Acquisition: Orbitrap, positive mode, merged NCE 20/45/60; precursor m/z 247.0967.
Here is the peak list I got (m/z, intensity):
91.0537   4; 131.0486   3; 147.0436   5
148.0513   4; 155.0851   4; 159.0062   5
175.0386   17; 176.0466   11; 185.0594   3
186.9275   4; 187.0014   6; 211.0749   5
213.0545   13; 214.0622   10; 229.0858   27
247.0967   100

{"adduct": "[M+H]+", "precursor_ion": "C14H15O4+", "diagnostic_ions": "91.0537 = benzyl/tropylium", "formula": "C14H14O4", "groups": "alcohol; benzene ring", "smiles": "c1cc2cc3c(cc2oc1=O)OC(C)(C)C(O)C3", "name": "Decursinol, (-)-", "reported_from": "Angelica gigas, Phlojodicarpus villosus"}
